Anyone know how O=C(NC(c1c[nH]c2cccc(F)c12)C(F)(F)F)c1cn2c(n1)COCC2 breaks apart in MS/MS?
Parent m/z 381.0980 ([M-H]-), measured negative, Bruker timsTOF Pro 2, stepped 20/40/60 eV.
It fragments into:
381.0986 (98), 214.0288 (100), 194.0229 (29), 174.0167 (13), 166.0621 (89), 144.0251 (7), 134.0412 (2)
CCS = 187.4
